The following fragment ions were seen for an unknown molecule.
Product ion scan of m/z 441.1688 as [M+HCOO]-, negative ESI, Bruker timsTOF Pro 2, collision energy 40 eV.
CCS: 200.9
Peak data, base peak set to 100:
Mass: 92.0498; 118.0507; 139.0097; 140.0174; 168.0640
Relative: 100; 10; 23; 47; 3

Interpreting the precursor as [M+HCOO]- gives M = 441.1688 - 44.9982, i.e. 396.1706 Da.
Candidate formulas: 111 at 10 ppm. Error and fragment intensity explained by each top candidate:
C17H25ClF4N4 +0.5 ppm, 100%
C15H22ClFN10 +1.1 ppm, 100%
C15H21F5N6O +2.3 ppm, 100%
C19H28N2O5S -3.3 ppm, 100%
Fragments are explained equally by C19H28N2O5S and C17H25ClF4N4; identified formula C19H28N2O5S (-3.3 ppm, RDBE 7).
Peak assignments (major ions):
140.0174 C6H6NOS-, loss of C14H23NO6
139.0097 C6H5NOS-, loss of C14H24NO6
118.0507 C4H8NO3-, loss of C16H21NO4S
92.0498 C6H6N-, loss of C14H23NO7S
Structure: CC(C)(O)C(O)C(=O)N1CCOC2(CCS(=O)(=Nc3ccccc3)CC2)C1 (C19H28N2O5S).
